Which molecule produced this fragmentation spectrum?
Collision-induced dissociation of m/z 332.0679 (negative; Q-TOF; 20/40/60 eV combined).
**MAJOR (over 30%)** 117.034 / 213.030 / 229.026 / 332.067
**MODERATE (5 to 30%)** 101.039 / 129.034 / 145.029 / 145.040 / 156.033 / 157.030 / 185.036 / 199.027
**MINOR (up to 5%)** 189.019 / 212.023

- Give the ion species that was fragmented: [M-H]-
- Exercise: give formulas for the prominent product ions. 145.029 C9H5O2-, 129.034 C9H5O-, 117.034 C8H5O-
- What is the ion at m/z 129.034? C9H5O-
- Seeing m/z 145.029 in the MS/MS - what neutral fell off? C9H5N3O2
- Molecular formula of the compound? C18H11N3O4
- Degree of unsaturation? 15
- Substructure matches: amide, benzene ring
- Name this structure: 2-oxo-N-(4-phenyl-1,2,5-oxadiazol-3-yl)-2H-chromene-3-carboxamide
- SMILES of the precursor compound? O=C(Nc1nonc1-c1ccccc1)c1cc2ccccc2oc1=O
